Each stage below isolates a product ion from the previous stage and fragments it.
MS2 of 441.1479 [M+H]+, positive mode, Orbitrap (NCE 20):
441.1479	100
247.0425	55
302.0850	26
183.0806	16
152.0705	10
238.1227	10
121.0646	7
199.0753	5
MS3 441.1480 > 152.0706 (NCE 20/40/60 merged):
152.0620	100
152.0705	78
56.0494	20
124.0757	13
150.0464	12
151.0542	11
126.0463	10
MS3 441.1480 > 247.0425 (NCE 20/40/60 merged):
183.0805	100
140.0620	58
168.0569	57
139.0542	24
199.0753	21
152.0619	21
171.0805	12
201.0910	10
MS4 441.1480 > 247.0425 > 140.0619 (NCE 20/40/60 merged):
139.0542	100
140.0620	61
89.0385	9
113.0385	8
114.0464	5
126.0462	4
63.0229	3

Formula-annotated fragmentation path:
C23H25N2O5S+ -(C15H15NO3S)-> C8H10NO2+
C23H25N2O5S+ -(C10H14N2O2)-> C13H11O3S+ -(C2H3O3S)-> C11H8+
- Which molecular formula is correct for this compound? C23H24N2O5S
- SMILES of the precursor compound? COc1ccc(-c2ccc(S(=O)(=O)N3CC(Oc4cc(C)n(C)c(=O)c4)C3)cc2)cc1
